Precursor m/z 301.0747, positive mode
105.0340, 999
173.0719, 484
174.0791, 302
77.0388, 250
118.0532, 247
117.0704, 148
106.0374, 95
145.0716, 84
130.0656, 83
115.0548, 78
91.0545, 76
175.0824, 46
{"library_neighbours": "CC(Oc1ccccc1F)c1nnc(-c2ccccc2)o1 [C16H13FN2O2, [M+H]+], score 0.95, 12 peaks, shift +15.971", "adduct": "[M+H]+", "candidate_formulas": "C16H13ClN2O2 (+2.9 ppm), C10H13F4N2O2P (+7.8 ppm), C9H10ClFN8O (+8.0 ppm); 54 CHNOPSFCl formulas within 10 ppm", "formula": "C16H13ClN2O2", "fragments": "174.0791 C10H10N2O+, 118.0532 C7H6N2+, 105.0340 C7H5O+, 91.0545 C7H7+, 77.0388 C6H5+", "diagnostic_ions": "77.0388 = phenyl", "rdbe": "11", "smiles": "CC(Oc1ccccc1Cl)c1nnc(-c2ccccc2)o1", "instrument": "Bruker timsTOF Pro 2", "collision_energy": "40 eV", "ccs": "166.9"}
